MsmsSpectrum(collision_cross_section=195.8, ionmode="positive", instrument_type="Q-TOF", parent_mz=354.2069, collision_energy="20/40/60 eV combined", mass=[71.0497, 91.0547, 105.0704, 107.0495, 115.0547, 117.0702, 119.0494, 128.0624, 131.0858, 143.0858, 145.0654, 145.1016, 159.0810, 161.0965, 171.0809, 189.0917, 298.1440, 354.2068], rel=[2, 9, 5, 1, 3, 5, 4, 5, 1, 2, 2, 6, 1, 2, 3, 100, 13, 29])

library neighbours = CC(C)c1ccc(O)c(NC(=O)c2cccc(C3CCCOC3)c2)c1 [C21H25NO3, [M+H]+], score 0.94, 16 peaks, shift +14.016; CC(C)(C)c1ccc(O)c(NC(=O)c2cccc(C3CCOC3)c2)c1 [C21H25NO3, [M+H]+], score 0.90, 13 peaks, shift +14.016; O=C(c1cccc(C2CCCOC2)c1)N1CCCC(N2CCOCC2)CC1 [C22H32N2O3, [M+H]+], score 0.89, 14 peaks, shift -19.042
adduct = [M+H]+
formula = C22H27NO3
fragments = 298.1440 C18H20NO3+; 189.0917 C12H13O2+; 145.1016 C11H13+; 128.0624 C10H8+; 119.0494 C8H7O+; 117.0702 C9H9+; 105.0704 C8H9+; 91.0547 C7H7+
diagnostic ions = 91.0547 = benzyl/tropylium
groups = amide, phenol, benzene ring
smiles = CC(C)(C)c1ccc(O)c(NC(=O)c2cccc(C3CCCOC3)c2)c1
